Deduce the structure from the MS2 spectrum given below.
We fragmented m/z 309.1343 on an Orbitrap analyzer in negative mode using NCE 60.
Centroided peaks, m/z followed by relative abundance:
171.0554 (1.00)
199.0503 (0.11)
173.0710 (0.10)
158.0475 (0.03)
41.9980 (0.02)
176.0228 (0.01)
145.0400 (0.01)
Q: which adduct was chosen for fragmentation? [M-H]-. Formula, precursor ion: C17H17N4O2-. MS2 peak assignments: 199.0503 C11H7N2O2-; 173.0710 C10H9N2O-; 171.0554 C10H7N2O-; 158.0475 C9H6N2O-. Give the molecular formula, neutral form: C17H18N4O2. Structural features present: amide; benzene ring; pyrimidine. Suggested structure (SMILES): Cn1cccc1CNC(=O)CCc1nc(=O)c2ccccc2[nH]1.
